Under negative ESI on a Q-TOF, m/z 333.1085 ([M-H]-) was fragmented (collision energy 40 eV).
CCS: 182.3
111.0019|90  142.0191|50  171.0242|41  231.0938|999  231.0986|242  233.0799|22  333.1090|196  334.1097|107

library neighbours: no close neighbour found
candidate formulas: C11H19ClN6O4 (+0.4 ppm), C17H19FN2O2S (+1.9 ppm), C22H16F2O (-3.4 ppm), C19H17F3O2 (-6.8 ppm); 77 CHNOPSFCl formulas within 10 ppm
formula: C17H19FN2O2S
smiles: COCc1csc(NC(=O)C2(c3ccc(F)cc3)CCCC2)n1
